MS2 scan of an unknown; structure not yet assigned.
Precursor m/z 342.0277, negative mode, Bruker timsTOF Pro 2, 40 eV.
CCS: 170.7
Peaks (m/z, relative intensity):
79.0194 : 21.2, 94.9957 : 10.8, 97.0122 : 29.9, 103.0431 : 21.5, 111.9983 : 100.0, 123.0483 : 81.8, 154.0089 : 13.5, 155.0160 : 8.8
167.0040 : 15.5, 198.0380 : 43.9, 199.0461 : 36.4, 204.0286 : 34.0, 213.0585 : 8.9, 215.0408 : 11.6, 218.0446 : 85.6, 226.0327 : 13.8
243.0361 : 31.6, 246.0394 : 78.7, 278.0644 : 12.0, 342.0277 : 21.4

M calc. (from [M-H]-): 342.0277 + 1.0073 = 343.0350 Da
101 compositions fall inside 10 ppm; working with C14H14FNO4S2 (+0.4 ppm; RDBE 8).
Working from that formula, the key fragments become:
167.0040 C7H5NO2S-, loss of C7H8FO2S
111.9983 C5H4OS-, loss of C9H9FNO3S
103.0431 C7H5N-, loss of C7H8FO4S2
97.0122 C5H5S-, loss of C9H8FNO4S
94.9957 C5H3S-, loss of C9H10FNO4S
Matched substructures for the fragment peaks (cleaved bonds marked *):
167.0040 *c1cc(C)ccc1NS(*)(=O)=O
103.0431 *Nc1ccc(C)cc1*
97.0122 *c1scc(C)c1*
94.9957 *c1scc(C)c1*
The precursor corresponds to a C14H14FNO4S2 species with structure c1c(C)ccc(NS(=O)(=O)c2c(C)csc2C(=O)OC)c1F.
